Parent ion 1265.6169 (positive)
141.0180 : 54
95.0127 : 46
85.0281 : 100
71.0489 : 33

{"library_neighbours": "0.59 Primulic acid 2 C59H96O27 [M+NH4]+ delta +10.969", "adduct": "[M+H]+", "neutral_mass": "1264.6088", "formula": "C60H96O28", "precursor_ion": "C60H97O28+", "class": "Lipids and lipid-like molecules > Prenol lipids > Terpene glycosides", "smiles": "CC(=O)OC1C(OC(=O)C(C)C)C2(CO)C(CC1(C)C)C1=CCC3C4(C)CCC(OC5OC(C)C(OC6OC(C(=O)O)C(O)C(OC7OC(CO)C(O)C(O)C7OC7OC(CO)C(O)C(O)C7O)C6O)C(O)C5O)C(C)(C)C4CCC3(C)C1(C)C(O)C2O", "instrument": "Orbitrap ID-X", "collision_energy": "NCE 60%"}
